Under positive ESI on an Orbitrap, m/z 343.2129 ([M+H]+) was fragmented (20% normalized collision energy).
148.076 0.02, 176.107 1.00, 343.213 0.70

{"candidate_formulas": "C19H26N4O2 (+0.1 ppm), C12H26N10S (-1.9 ppm), C14H26F4N4O (+3.9 ppm), C17H31N2O3P (-4.7 ppm); 18 CHNOPSFCl formulas within 5 ppm", "formula": "C19H26N4O2", "smiles": "C(=O)(c1ccc(N(CC)CC)cc1)N1CCC(c2cc(N)on2)CC1", "name": "3-{1-[4-(DIETHYLAMINO)BENZOYL]PIPERIDIN-4-YL}-1,2-OXAZOL-5-AMINE"}
